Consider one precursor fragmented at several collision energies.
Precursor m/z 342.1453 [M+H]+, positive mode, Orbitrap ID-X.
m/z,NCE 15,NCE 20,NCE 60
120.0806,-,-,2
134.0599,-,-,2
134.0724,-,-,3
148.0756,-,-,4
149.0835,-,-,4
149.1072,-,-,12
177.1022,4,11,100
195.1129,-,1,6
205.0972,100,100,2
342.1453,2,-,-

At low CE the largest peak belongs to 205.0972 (C11H13N2O2+); by high CE, 177.1022 (C10H13N2O+) is largest.
MolecularFormula:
C18H19N3O4
What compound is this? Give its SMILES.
CC1CCc2nn(CC(=O)Nc3ccc4c(c3)OCO4)c(=O)cc2C1
